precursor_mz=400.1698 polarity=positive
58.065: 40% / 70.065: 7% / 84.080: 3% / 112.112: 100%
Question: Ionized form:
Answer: [M+H]+
Question: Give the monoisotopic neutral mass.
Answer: 399.1628
Question: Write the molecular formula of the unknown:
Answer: C18H26FN3O4S
Question: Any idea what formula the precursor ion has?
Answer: C18H27FN3O4S+
Question: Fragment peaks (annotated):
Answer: 112.112 C7H14N+; 70.065 C4H8N+; 58.065 C3H8N+
Question: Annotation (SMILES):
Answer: N1(S(=O)(=O)c2cc(F)cc(C(=O)O)c2)CCN(CC2CCCCN2C)CC1
Question: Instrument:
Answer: Orbitrap ID-X
Question: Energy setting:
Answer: NCE 60
